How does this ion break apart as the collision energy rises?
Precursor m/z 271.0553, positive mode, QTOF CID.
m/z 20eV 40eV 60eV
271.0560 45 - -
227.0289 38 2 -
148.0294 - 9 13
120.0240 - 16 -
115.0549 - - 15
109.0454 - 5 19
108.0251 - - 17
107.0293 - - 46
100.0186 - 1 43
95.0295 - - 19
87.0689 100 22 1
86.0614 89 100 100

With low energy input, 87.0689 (C4H9NO+) is the prominent product ion; with high energy input, 86.0614 (C4H8NO+) is.
Q: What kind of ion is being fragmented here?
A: [M+H]+
Q: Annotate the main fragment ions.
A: 227.0289 C9H8FN2O2S+, 120.0240 C7H3FN+, 109.0454 C7H6F+, 100.0186 C7H2N+, 95.0295 C6H4F+, 87.0689 C4H9NO+, 86.0614 C4H8NO+
Q: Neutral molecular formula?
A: C11H11FN2O3S
Q: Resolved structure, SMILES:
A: N#Cc1c(F)cccc1S(=O)(=O)N1CCOCC1
Q: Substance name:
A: 2-fluoro-6-(morpholine-4-sulfonyl)benzonitrile
